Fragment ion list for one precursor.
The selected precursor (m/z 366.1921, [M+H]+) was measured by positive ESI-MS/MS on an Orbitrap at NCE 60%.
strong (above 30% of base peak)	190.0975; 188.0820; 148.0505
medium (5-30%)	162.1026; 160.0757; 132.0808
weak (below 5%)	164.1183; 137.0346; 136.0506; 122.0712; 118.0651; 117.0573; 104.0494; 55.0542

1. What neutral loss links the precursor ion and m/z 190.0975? C10H12N2O
2. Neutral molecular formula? C20H23N5O2
3. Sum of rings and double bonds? 12
4. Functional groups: lactam, aniline nitrogen, urea, benzene ring, pyridine, pyrrolidine
5. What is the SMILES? O=C(Nc1ccc(N2CCCC2)nc1)NC1CC(=O)N(c2ccccc2)C1
6. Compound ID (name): 3-(5-oxo-1-phenylpyrrolidin-3-yl)-1-[6-(pyrrolidin-1-yl)pyridin-3-yl]urea
